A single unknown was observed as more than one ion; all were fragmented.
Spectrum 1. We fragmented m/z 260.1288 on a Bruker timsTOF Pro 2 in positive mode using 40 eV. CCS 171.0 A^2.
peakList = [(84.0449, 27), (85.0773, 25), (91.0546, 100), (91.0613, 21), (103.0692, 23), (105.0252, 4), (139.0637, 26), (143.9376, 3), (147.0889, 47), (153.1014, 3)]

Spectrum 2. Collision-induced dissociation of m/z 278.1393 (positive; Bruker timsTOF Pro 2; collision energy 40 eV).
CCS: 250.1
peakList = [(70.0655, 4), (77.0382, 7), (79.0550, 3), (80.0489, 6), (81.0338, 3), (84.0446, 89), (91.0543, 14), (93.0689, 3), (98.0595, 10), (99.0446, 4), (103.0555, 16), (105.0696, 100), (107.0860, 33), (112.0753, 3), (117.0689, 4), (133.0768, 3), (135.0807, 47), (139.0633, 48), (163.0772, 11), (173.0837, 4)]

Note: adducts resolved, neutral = 277.1321 from 260.1288 as [M+H-H2O]+; 277.1320 from 278.1393 as [M+H]+.
1. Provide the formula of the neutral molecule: C15H19NO4
2. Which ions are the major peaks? from the [M+H]+ precursor, 139.0633 C7H9NO2+; 135.0807 C9H11O+; 107.0860 C8H11+; 105.0696 C8H9+; 84.0446 C4H6NO+
3. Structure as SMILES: Cc1ccc(C)c(OCC(=O)NC2CC(C(=O)O)C2)c1
